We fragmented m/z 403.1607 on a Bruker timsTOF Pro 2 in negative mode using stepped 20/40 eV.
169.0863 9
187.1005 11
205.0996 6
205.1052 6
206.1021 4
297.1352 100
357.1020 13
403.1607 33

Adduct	[M+HCOO]-
Candidate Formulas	C11H19FN10O3 (-0.2 ppm), C18H22N4O4 (-4.5 ppm), C19H28F2S2 (+6.8 ppm), C14H29F2N2O2PS (-8.5 ppm); 69 CHNOPSFCl formulas within 10 ppm
Formula	C18H22N4O4
Smiles	COc1cccc(C2(NC(=O)c3cn(C4COCC4O)nn3)CCC2)c1
